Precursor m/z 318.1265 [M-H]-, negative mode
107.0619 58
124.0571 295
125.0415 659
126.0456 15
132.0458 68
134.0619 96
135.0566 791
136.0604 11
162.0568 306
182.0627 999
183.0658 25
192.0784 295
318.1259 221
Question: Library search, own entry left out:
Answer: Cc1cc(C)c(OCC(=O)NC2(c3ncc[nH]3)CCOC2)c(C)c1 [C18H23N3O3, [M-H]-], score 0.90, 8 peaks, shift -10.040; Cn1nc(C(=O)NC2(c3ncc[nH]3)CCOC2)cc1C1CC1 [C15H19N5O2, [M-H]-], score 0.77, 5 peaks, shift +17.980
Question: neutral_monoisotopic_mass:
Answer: 319.1332
Question: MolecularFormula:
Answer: C16H18FN3O3
Question: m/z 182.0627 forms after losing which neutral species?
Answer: C7H8N2O
Question: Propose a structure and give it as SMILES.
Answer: Cc1ccc(F)c(OCC(=O)NC2(c3ncc[nH]3)CCOC2)c1
Question: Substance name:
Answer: 2-(2-fluoro-5-methylphenoxy)-N-[3-(1H-imidazol-2-yl)oxolan-3-yl]acetamide
Question: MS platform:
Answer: Bruker timsTOF Pro 2
Question: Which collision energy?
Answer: 20 eV
Question: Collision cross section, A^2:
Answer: 170.8
